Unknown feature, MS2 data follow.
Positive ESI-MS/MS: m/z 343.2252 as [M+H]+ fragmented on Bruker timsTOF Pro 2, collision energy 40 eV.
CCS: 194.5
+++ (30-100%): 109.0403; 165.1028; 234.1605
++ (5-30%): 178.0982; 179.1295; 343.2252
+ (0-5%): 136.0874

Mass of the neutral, [M+H]+ basis: 343.2252 - 1.0073 = 342.2179 Da
formula_candidates=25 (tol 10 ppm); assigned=C18H26N6O; error=+3.3 ppm; rdbe=9
My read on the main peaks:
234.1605 C13H20N3O+, loss of C5H7N3
179.1295 C9H15N4+, loss of C9H12N2O
178.0982 C9H12N3O+, loss of C9H15N3
165.1028 C9H13N2O+, loss of C9H14N4
136.0874 C7H10N3+, loss of C11H17N3O
109.0403 C5H5N2O+, loss of C13H22N4
These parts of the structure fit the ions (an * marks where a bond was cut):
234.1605 *CCN(CC*)C(=O)c1cnn(CC(C)C)c1C
179.1295 *N1CCN(c2ccnc(C)n2)CC1
178.0982 *N(*)C(=O)c1cnn(CC(C)C)c1C
165.1028 *C(=O)c1cnn(CC(C)C)c1C
Match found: C18H26N6O / N1(c2ccnc(C)n2)CCN(C(=O)c2cnn(CC(C)C)c2C)CC1
